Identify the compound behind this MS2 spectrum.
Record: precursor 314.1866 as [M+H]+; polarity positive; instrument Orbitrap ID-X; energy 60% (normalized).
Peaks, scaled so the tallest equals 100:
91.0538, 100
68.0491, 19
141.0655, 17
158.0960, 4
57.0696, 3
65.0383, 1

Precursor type [M+H]+; M(neutral) = 314.1866 - 1.0073 = 313.1793 Da.
There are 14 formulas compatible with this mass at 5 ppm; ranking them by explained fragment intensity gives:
C18H23N3O2 +0.9 ppm, 100%
C15H24FN3O3 -2.7 ppm, 97%
C13H24ClN7 +3.7 ppm, 97%
Taking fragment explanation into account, C18H23N3O2 ranks highest (+0.9 ppm; RDBE 9).
Assign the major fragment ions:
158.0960 C11H12N+, loss of C7H12N2O2
91.0538 C7H7+, loss of C11H17N3O2; benzyl/tropylium
68.0491 C4H6N+, loss of C14H18N2O2
57.0696 C4H9+, loss of C14H15N3O2; butyl cation
What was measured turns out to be CC(C)(C)OC(=O)N1CC2CC1C(C#N)N2Cc1ccccc1, i.e. C18H23N3O2.
